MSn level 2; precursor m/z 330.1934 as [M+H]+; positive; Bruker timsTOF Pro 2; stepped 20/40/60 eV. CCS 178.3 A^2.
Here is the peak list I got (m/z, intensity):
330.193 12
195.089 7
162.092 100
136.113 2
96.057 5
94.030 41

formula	C17H23N5O2
smiles	C1(OC)CC(c2ncn[nH]2)N(C(=O)c2cccn2C2CCCC2)C1
